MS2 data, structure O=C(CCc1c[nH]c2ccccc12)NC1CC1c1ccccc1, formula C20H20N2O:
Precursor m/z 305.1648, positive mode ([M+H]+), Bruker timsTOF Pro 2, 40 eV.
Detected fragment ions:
s (>30%) at m/z 130.0656.
m (5-30%) at m/z 91.0548 115.0546 117.0703 134.0970.
w (<5%) at m/z 172.0760.
Ion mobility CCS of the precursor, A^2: 174.8
